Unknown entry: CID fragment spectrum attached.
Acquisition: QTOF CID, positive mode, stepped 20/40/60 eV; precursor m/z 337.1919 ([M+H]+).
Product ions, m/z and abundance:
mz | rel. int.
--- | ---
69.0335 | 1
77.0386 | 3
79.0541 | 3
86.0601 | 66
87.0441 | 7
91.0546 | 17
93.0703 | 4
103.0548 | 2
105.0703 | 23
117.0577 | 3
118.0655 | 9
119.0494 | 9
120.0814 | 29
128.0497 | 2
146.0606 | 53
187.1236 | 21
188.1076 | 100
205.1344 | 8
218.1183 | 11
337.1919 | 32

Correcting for [M+H]+, the parent compound comes out at 337.1919 - 1.0073 = 336.1846 Da.
Mass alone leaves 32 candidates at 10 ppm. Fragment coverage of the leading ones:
C18H25FN2O3 -0.9 ppm, 100%
C21H24N2O2 +2.5 ppm, 100%
C11H22F2N8O2 +3.7 ppm, 80%
C14H21FN8O +7.1 ppm, 95%
C18H28N2O2S -7.5 ppm, 100%
Result: C21H24N2O2 (+2.5 ppm, RDBE 11). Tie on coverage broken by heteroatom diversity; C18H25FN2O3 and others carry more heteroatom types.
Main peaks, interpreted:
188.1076 C12H14NO+, loss of C9H11NO
146.0606 C9H8NO+, loss of C12H17NO
120.0814 C8H10N+, loss of C13H15NO2
105.0703 C8H9+, loss of C13H16N2O2
86.0601 C4H8NO+, loss of C17H17NO
Structural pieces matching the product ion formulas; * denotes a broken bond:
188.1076 *CCCC(=O)N1Cc2ccccc2C1
146.0606 *C(=O)N1Cc2ccccc2C1
120.0814 *N1Cc2ccccc2C1
105.0703 *CCc1ccccc1
Our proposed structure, O=C(CCc1ccccc1)NCCCC(=O)N1Cc2ccccc2C1, matches the formula C21H24N2O2.
